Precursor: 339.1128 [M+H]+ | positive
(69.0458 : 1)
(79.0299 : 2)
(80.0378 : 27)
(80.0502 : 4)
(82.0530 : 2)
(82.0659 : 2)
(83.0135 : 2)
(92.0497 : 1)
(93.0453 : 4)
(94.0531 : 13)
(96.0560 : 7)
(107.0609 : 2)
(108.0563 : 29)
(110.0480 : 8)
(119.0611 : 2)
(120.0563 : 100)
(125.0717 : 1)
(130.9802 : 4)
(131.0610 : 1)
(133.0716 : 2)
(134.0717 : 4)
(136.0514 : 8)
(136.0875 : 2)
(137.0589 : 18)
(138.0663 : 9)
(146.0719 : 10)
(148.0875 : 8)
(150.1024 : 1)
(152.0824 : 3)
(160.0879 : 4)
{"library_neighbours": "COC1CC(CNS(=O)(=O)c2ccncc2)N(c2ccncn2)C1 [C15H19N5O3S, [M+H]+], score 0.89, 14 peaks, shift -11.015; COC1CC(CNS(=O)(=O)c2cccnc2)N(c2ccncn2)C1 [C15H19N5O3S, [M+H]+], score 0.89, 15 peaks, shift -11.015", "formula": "C14H18N4O4S", "fragments": "120.0563 C6H6N3+, 108.0563 C5H6N3+, 80.0378 C4H4N2+", "smiles": "COC1CC(CNS(=O)(=O)c2ccco2)N(c2ccncn2)C1", "instrument": "Bruker timsTOF Pro 2", "collision_energy": "60 eV", "ccs": "171.7"}
